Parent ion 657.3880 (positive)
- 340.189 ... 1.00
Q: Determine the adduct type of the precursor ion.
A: [2M+Na]+
Q: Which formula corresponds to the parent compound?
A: C19H27NO3
Q: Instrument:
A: Bruker timsTOF Pro 2
Q: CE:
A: 60 eV
Q: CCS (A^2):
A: 255.3
